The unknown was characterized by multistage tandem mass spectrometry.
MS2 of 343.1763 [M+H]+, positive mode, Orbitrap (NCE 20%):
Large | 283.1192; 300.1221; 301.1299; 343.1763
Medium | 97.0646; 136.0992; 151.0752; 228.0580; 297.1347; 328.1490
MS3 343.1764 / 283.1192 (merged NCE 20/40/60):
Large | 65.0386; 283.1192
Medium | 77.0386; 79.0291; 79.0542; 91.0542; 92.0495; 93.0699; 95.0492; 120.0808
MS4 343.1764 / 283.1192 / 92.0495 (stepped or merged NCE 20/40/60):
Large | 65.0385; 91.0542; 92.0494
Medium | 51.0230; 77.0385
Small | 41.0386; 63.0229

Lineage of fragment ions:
C18H23N4O3+, minus C3H8O gives C15H15N4O2+, minus C9H9N3O2 gives C6H6N+
Elemental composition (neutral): C18H22N4O3. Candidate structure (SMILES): CCN(c1ccc(NC(=O)c2cnc(C(=O)OC)cn2)cc1)C(C)C.
